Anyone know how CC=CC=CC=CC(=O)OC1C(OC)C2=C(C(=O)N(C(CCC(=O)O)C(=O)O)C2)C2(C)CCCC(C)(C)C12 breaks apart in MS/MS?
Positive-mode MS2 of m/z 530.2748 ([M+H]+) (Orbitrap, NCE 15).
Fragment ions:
121.065 (5, C8H9O+), 187.148 (16, C14H19+), 213.128 (3, C15H17O+), 314.175 (11, C19H24NO3+), 342.170 (12, C20H24NO4+), 360.181 (100, C20H26NO5+), 392.207 (18, C21H30NO6+), 498.248 (30, C28H36NO7+), 530.274 (6, C29H40NO8+)
